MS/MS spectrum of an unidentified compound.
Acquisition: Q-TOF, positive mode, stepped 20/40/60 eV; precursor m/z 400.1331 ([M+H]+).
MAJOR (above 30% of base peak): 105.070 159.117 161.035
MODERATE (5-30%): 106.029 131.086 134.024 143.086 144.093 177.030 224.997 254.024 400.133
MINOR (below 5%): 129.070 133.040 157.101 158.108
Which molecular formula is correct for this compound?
C20H21N3O4S
Suggested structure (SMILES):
Cc1ccc(C2CCCCN2S(=O)(=O)c2ccc3[nH]c(=O)[nH]c(=O)c3c2)cc1
